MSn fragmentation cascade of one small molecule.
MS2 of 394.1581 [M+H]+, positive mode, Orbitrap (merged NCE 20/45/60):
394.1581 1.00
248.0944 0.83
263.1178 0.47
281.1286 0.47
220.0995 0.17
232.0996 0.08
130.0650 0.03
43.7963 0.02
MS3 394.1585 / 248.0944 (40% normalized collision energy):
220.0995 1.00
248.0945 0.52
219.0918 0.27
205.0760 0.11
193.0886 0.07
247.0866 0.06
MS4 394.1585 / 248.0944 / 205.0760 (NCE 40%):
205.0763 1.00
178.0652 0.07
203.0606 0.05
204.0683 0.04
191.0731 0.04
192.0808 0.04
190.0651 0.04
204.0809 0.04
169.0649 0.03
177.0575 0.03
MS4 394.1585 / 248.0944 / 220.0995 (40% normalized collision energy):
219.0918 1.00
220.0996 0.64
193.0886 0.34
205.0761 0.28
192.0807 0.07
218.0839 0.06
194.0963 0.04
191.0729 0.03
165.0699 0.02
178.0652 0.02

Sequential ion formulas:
C22H24N3O2S+, minus C6H12NOS gives C16H12N2O+, minus C2H3O gives C14H9N2+
C22H24N3O2S+, minus C6H12NOS gives C16H12N2O+, minus CO gives C15H12N2+
From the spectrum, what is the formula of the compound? C22H23N3O2S
What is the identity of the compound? N-(3-METHOXYPHENYL)-6-METHYL-2-(THIOMORPHOLINE-4-CARBONYL)QUINOLIN-4-AMINE
Give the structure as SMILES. COc1cccc(Nc2cc(C(=O)N3CCSCC3)nc3ccc(C)cc23)c1
